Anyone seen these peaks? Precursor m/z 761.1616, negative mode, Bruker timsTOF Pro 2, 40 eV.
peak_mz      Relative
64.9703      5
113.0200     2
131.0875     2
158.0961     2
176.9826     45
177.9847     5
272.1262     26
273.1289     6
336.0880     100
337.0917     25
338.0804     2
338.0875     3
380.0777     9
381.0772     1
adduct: [2M-H]-
formula: C18H17F2NO4S
smiles: O=C(O)C1(c2ccccc2)CCN(S(=O)(=O)c2ccc(F)c(F)c2)CC1
